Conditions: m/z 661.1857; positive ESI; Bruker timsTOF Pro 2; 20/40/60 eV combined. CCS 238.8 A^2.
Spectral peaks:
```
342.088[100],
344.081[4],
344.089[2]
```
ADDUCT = [2M+Na]+
FORMULA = C15H17N3O3S
RDBE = 9
